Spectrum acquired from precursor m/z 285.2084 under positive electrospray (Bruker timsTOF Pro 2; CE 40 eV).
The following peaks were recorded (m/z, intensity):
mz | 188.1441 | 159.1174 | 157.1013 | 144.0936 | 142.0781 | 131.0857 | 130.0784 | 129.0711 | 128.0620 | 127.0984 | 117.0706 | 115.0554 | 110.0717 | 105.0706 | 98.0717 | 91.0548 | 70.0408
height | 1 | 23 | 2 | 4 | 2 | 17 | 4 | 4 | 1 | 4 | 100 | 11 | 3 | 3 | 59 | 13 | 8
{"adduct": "[M+H]+", "neutral_mass": "284.2001", "precursor_ion": "C17H25N4+", "fragments": "159.1174 C12H15+; 131.0857 C10H11+; 127.0984 C5H11N4+; 117.0706 C9H9+; 115.0554 C9H7+; 98.0717 C4H8N3+; 91.0548 C7H7+; 70.0408 C2H4N3+", "diagnostic_ions": "91.0548 = benzyl/tropylium", "formula": "C17H24N4", "rdbe": "8", "groups": "secondary amine, benzene ring", "smiles": "CCn1cnnc1CNC1CC(c2ccccc2)C1(C)C"}
